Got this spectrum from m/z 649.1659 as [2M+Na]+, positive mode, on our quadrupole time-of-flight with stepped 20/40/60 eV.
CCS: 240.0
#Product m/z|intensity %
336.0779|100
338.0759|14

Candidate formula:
C15H17ClFNO3
